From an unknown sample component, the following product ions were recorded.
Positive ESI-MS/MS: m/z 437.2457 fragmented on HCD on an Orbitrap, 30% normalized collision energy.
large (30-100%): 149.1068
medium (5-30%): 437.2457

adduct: [M+H]+
fragments: 149.1068 C9H13N2+
formula: C24H29FN6O
rdbe: 13
smiles: COc1ccc(-c2ncnc(N3CCN(Cc4c5c(nn4C)CCCC5)CC3)c2F)cc1
